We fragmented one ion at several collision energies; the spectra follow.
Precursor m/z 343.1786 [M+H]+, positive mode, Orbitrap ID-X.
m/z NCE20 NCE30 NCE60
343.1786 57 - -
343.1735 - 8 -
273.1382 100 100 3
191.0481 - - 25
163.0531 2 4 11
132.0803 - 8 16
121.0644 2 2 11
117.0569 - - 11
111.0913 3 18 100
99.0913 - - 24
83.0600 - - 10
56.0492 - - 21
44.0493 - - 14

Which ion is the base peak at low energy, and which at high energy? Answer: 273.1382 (C11H21N4O2S+) and 111.0913 (C6H11N2+), respectively.
- Annotate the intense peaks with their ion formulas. 273.1382 C11H21N4O2S+, 191.0481 C6H11N2O3S+, 163.0531 C5H11N2O2S+, 121.0644 C8H9O+, 111.0913 C6H11N2+, 99.0913 C5H11N2+, 83.0600 C4H7N2+, 56.0492 C3H6N+
- Molecular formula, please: C15H26N4O3S
- Structure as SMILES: C(=O)(C(C)C)N1CCCN(S(=O)(=O)c2cn(CC)c(C)n2)CC1
